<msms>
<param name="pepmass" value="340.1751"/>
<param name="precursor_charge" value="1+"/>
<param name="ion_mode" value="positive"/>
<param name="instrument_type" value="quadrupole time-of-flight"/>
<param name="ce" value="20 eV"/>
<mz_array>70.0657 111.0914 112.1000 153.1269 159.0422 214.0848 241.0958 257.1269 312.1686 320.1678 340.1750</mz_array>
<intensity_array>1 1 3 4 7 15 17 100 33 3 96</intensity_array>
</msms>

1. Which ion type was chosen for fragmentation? [M+H]+
2. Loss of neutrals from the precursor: FH (hydrogen fluoride) to 320.1678
3. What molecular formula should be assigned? C16H20F3N5
4. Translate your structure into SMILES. C(c1ccc(C(F)(F)F)cc1)N1CCN(Cc2cnnn2C)CC1
